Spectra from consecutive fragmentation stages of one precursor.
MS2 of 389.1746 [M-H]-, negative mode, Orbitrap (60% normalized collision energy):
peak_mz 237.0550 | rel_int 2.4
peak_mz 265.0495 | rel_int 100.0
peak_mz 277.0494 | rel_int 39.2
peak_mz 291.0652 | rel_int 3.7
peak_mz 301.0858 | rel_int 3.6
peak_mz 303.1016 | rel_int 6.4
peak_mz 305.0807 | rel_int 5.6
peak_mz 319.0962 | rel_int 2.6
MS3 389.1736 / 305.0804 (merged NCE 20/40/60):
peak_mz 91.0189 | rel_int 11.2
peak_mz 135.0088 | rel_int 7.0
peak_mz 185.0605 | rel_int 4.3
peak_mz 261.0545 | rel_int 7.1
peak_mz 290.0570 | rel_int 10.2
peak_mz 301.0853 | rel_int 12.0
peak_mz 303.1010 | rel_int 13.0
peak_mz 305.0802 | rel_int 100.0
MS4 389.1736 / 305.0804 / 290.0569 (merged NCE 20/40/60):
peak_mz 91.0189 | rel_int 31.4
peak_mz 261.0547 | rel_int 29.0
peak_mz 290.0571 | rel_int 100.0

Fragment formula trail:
C25H25O4-, minus C6H12 gives C19H13O4-, minus CH3 gives C18H10O4-
1. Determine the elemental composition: C25H26O4
2. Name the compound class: Isoflavonoids / Isoflav-2-enes
3. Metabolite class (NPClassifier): Shikimates and Phenylpropanoids; Isoflavonoids; Isoflavones
4. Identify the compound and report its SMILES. CC(=CCc1cc(-c2coc3cc(O)ccc3c2=O)ccc1O)CCC=C(C)C
5. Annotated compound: Corylifol A
